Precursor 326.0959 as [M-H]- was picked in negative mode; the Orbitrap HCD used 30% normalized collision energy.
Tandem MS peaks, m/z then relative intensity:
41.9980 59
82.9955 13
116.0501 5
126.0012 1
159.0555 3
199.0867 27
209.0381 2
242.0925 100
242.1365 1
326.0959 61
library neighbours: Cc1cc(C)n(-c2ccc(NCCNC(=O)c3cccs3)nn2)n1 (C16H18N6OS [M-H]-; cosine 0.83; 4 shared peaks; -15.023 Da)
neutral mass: 327.1041
candidate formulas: C9H21N5O4S2 (-1.0 ppm), C17H17N3O2S (-3.0 ppm), C9H19ClFN7OS (-3.8 ppm); 31 CHNOPSFCl formulas within 5 ppm
formula: C17H17N3O2S
precursor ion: C17H16N3O2S-
diagnostic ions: 41.9980 = cyanate
class: Organoheterocyclic compounds > Indoles and derivatives > Indolecarboxylic acids and derivatives
groups: amide; benzene ring; indole; thiophene
smiles: O=C(NCCCNC(=O)c1cccs1)c1cc2ccccc2[nH]1
